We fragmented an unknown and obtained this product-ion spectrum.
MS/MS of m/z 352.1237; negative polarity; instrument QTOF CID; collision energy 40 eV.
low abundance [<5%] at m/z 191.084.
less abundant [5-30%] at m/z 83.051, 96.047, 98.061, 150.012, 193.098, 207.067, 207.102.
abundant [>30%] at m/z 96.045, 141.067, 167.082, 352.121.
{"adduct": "[M-H]-", "neutral_mass": "353.1306", "fragments": "167.082 C8H11N2O2-, 141.067 C6H9N2O2-, 96.045 C5H6NO-", "formula": "C17H21ClFN3O2", "rdbe": "8", "groups": "amide, lactam, tertiary amine, benzene ring, pyrrolidine, aryl fluoride, aryl chloride", "smiles": "N1(Cc2ccc(Cl)cc2F)CCC(NC(=O)C2CCCC(=O)N2)C1", "name": "(2R)-N-[(3R)-1-[(4-chloro-2-fluorophenyl)methyl]pyrrolidin-3-yl]-6-oxopiperidine-2-carboxamide"}
